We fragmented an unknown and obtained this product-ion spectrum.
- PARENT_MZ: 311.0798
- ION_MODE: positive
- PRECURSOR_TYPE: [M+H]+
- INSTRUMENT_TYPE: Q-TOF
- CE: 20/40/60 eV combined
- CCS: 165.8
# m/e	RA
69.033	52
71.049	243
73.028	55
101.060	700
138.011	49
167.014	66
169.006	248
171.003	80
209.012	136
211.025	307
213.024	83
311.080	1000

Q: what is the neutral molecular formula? C14H15ClN2O4
Structure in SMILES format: COc1cccc(Cl)c1-c1nnc(C2(OC)CCOC2)o1
What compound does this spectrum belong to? 2-(2-chloro-6-methoxyphenyl)-5-(3-methoxyoxolan-3-yl)-1,3,4-oxadiazole
